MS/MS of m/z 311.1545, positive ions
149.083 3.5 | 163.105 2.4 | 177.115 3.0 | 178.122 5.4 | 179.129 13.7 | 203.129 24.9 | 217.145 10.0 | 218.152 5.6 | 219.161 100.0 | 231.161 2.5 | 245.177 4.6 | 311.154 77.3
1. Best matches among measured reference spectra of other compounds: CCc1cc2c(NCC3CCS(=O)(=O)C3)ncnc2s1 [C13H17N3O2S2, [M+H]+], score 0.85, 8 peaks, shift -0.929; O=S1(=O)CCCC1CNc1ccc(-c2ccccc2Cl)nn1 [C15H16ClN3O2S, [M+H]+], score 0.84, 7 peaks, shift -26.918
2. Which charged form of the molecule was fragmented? [M+H]+
3. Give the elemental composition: C14H22N4O2S
4. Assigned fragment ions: 245.177 C14H21N4+; 219.161 C12H19N4+; 217.145 C12H17N4+; 203.129 C11H15N4+; 179.129 C9H15N4+
5. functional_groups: sulfone, piperidine, pyrimidine
6. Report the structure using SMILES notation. c1c(NCC2CCCS2(=O)=O)ncnc1N1CCCCC1
7. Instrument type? Bruker timsTOF Pro 2
8. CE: 40 eV
9. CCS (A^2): 173.5
